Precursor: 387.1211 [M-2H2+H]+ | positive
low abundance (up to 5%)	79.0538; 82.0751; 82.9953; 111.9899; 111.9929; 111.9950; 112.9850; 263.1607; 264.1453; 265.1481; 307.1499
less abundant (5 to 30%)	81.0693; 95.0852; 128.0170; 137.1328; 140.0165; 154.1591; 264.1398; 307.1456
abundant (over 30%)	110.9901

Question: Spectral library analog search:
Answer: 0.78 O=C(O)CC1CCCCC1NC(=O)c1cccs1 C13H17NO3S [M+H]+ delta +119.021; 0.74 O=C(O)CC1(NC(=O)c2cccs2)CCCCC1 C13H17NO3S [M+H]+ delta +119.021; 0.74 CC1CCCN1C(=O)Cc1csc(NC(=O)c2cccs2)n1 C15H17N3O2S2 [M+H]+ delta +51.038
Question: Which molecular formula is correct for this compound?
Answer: C20H26N2O2S2
Question: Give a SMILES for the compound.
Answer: C1C(NC(=O)c2cccs2)CC(C)(C)CC1(C)CNC(=O)c1cccs1
Question: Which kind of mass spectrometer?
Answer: Bruker timsTOF Pro 2
Question: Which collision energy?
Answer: 20/40/60 eV combined
